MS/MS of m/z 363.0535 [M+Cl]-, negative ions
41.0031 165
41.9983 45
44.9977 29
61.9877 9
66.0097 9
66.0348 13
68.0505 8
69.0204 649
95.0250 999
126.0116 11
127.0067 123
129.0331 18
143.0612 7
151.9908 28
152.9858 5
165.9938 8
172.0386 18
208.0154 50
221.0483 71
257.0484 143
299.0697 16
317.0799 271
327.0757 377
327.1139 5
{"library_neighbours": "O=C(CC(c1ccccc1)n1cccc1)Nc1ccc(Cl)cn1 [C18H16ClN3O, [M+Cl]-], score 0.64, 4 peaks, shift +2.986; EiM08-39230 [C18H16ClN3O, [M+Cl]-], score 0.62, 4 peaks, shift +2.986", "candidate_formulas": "C15H13ClN6O (+0.5 ppm), C15H21ClN2S2 (+1.9 ppm), C14H26Cl2S2 (-3.7 ppm), C13H17FN4OS2 (+4.0 ppm), C13H12N8OS (-4.2 ppm); 40 CHNOPSFCl formulas within 5 ppm", "formula": "C15H13ClN6O", "fragments": "327.0757 C15H12ClN6O-; 257.0484 C14H10ClN2O-; 69.0204 CHN4-", "neutral_losses": "ClH (hydrogen chloride) to 327.0757", "diagnostic_ions": "41.9983 = cyanate", "rdbe": "12", "smiles": "O=C(Nc1ccc(Cl)cn1)C(Cc1ccccc1)n1cnnn1", "instrument": "Orbitrap ID-X, MSn scans merged into one pseudo-MS2", "collision_energy": "stepped or merged NCE 15/20/40/60"}
